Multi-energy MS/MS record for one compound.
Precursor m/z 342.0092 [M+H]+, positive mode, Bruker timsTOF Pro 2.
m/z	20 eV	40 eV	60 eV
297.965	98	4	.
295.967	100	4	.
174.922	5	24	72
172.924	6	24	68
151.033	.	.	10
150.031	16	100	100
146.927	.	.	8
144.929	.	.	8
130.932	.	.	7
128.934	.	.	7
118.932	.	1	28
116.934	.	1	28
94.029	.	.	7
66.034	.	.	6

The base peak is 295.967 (C10H7BrN3O3+) when the collision energy is low and 150.031 (C6H4N3O2+) when it is high.
fragments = 295.967 C10H7BrN3O3+; 172.924 C5H2BrO2+; 150.031 C6H4N3O2+; 116.934 C3H2Br+
formula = C12H12BrN3O4
smiles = CCOC(=O)c1cn(C)nc1NC(=O)c1occc1Br
